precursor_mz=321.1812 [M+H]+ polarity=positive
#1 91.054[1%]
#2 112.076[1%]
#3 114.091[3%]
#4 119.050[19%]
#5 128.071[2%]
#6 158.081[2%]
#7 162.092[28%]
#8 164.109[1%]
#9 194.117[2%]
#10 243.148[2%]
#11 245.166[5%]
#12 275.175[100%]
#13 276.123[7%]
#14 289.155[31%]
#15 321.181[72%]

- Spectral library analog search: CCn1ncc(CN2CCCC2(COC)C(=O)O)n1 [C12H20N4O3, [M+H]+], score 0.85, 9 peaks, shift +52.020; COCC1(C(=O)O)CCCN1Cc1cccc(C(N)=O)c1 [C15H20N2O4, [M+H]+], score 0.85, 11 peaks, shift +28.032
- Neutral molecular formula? C17H24N2O4
- Peak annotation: 289.155 C16H21N2O3+; 275.175 C16H23N2O2+; 162.092 C10H12NO+
- SMILES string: COCC1(C(=O)O)CCCN1Cc1cccc(C(=O)N(C)C)c1
- Instrument: Bruker timsTOF Pro 2
- Which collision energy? 20 eV
- CCS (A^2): 170.6
